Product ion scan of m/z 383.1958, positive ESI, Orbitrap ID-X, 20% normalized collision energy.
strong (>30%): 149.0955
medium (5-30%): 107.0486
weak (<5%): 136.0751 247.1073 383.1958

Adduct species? [M+H]+. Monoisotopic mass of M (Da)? 382.1893. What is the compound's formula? C22H26N2O4. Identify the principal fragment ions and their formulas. 247.1073 C13H15N2O3+, 149.0955 C10H13O+, 107.0486 C7H7O+. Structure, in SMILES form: c1cc(OCCC)ccc1CNC(=O)C1CC(=O)N(c2ccc(OC)cc2)C1.
